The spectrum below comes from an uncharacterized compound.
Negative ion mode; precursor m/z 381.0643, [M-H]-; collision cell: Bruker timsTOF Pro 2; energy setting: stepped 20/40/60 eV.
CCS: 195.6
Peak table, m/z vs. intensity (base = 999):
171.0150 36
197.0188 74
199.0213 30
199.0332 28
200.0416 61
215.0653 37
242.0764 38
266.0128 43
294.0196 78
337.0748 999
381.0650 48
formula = C16H13F3N4O2S
smiles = n1c(C=Cc2cnc(C(F)(F)F)s2)cc(C(=O)O)c2cnn(C(C)C)c12
